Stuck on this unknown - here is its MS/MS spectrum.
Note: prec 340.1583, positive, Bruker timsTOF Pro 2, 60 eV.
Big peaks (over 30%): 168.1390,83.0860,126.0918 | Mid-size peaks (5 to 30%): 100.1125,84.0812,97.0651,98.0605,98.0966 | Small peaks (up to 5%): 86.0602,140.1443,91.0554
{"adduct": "[M+H]+", "neutral_mass": "339.1504", "precursor_ion": "C17H26NO4S+", "fragments": "168.1390 C10H18NO+; 126.0918 C7H12NO+; 100.1125 C6H14N+; 84.0812 C5H10N+; 83.0860 C6H11+", "diagnostic_ions": "84.0812 = tetrahydropyridinium (piperidine type)", "formula": "C17H25NO4S", "rdbe": "6", "groups": "amide; sulfone; benzene ring; piperidine", "smiles": "CC1CCN(C(=O)CCCOc2ccc(S(C)(=O)=O)cc2)CC1"}
